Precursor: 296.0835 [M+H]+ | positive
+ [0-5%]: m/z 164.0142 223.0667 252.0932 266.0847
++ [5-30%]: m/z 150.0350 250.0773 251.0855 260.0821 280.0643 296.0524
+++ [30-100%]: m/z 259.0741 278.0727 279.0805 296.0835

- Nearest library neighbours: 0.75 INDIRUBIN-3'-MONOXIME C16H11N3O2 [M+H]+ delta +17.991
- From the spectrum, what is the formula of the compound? C16H10FN3O2
- Major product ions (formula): 279.0805 C16H10FN3O+, 278.0727 C16H9FN3O+, 260.0821 C16H10N3O+, 259.0741 C16H9N3O+, 251.0855 C15H10FN3+, 250.0773 C15H9FN3+, 150.0350 C8H5FNO+
- Loss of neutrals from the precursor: H2O (water) to 278.0727
- Structure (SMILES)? O=Nc1c(-c2c(O)[nH]c3ccc(F)cc23)[nH]c2ccccc12
- Any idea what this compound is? 5'-fluoroindirubinoxime
- MS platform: Orbitrap ID-X
- Energy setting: NCE 30%
